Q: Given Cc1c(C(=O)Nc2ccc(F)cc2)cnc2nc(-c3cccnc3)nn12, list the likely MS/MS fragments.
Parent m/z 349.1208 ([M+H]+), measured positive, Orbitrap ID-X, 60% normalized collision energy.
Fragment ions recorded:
> 210.078 100.0
> 211.085 79.0
> 349.120 21.5
> 105.045 20.4
> 212.093 12.3
> 186.077 10.6
> 238.073 9.2
> 183.066 8.1
